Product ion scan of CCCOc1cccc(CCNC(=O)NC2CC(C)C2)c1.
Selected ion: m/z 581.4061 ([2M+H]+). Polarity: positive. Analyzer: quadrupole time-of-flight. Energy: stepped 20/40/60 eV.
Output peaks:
large [>30%] | 121.0654 [C8H9O+] 163.1126 [C11H15O+] 180.1391 [C11H18NO+] 291.2073 [C17H27N2O2+]
small [<5%] | 86.0963 [C5H12N+]
